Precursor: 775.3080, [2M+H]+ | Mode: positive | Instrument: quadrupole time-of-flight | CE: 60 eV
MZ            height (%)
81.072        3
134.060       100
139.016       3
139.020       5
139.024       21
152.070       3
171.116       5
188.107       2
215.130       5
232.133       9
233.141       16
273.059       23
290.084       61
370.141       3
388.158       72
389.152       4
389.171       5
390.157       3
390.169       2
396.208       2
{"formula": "C21H25NO4S", "groups": "amide; sulfone; alcohol; benzene ring", "smiles": "Cc1ccc(S(=O)(=O)Cc2ccc(C(=O)NC3CCC(O)CC3)cc2)cc1"}
